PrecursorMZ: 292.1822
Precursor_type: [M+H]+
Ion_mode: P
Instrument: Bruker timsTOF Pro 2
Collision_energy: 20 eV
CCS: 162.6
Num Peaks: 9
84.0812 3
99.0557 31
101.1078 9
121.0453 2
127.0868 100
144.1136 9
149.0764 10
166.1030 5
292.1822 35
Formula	C16H22FN3O
Groups	secondary amine; urea; benzene ring; pyrrolidine; aryl fluoride
Smiles	CNC1CCN(C(=O)NCC2(c3ccc(F)cc3)CC2)C1
